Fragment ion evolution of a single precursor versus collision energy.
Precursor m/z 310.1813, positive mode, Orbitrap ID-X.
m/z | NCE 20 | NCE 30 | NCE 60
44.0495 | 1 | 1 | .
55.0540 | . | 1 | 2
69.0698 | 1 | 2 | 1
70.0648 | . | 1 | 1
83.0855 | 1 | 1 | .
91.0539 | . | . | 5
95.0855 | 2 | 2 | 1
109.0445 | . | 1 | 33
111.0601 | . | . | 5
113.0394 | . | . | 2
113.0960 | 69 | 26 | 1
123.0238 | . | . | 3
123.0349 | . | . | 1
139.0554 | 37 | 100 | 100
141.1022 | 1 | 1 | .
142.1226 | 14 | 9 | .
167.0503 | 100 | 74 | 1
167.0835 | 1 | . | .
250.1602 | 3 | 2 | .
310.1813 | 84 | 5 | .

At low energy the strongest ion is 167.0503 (C9H8FO2+), but at high energy 139.0554 (C8H8FO+) outgrows it.
Adduct	[M+H]+
Fragments	167.0503 C9H8FO2+, 142.1226 C8H16NO+, 139.0554 C8H8FO+, 113.0960 C7H13O+, 109.0445 C7H6F+
Formula	C17H24FNO3
Smiles	COC(=O)C(c1ccc(F)cc1)N(C)CCC1CCOCC1
